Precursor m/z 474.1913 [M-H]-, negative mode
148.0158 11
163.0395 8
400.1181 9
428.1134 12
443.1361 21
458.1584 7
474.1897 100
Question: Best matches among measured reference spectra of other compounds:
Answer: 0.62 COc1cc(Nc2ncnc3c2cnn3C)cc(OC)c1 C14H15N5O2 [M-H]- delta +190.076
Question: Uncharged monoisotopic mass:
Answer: 475.1995
Question: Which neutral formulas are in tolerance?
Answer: C14H34N7O7PS (+1.6 ppm), C28H29NO6 (-1.9 ppm), C13H33N9O6S2 (-2.0 ppm), C18H33ClF3N5O2S (-2.1 ppm), C16H35ClN5O7P (+4.9 ppm); 102 CHNOPSFCl formulas within 5 ppm
Question: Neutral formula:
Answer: C28H29NO6
Question: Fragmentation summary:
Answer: 458.1584 C27H24NO6-; 443.1361 C26H21NO6-
Question: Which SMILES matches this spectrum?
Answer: COc1cc(C=Cc2ccc(NC(=O)C=Cc3cc(OC)c(OC)c(OC)c3)cc2)cc(OC)c1
Question: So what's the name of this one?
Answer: STAT3-IN-1
Question: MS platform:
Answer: Orbitrap ID-X
Question: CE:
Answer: merged NCE 20/45/60
